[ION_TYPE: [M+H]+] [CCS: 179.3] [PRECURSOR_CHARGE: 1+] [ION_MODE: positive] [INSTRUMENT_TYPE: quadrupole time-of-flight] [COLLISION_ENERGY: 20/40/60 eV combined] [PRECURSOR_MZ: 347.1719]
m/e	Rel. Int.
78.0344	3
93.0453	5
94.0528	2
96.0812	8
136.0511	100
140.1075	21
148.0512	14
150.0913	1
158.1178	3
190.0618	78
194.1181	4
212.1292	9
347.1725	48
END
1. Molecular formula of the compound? C17H22N4O4
2. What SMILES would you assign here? O=C(O)CCC1CCCN(C(=O)CCn2nc3ccccn3c2=O)C1
